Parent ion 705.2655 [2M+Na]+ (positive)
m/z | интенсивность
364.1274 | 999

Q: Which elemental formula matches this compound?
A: C18H19N3O4
Q: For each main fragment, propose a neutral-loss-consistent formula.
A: 364.1274 C18H19N3NaO4+
Q: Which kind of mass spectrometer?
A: Bruker timsTOF Pro 2
Q: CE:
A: 20 eV
Q: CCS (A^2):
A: 258.7
